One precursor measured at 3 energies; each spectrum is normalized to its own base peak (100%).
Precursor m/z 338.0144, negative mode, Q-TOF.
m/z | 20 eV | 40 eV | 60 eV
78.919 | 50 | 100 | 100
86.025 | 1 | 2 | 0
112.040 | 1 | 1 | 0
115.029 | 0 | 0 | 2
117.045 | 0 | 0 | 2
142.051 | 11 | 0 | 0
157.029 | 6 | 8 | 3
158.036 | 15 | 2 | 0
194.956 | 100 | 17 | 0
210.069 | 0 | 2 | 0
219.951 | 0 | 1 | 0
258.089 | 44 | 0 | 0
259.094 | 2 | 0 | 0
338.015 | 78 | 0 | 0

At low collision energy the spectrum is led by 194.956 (C7H4BrN2-); at high energy, 78.919 (Br-) takes over.
{"adduct": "[M-H]-", "fragments": "258.089 C13H12N3O3-, 194.956 C7H4BrN2-, 158.036 C8H4N3O-, 142.051 C6H8NO3-, 78.919 Br-", "formula": "C13H14BrN3O3", "name": "rac-4-bromo-N-[(3R,4S)-3-hydroxyoxan-4-yl]pyrazolo[1,5-a]pyridine-3-carboxamide", "smiles": "O=C(NC1CCOCC1O)c1cnn2cccc(Br)c12"}
